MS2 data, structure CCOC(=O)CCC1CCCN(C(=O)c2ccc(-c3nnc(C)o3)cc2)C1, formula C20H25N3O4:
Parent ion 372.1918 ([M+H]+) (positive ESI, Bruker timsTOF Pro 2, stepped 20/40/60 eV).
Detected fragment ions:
> x=89.0391 intensity=2
> x=90.0346 intensity=19
> x=103.0549 intensity=2
> x=118.0297 intensity=11
> x=159.0561 intensity=9
> x=187.0508 intensity=100
> x=326.1504 intensity=3
> x=372.1923 intensity=19
CCS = 197.0
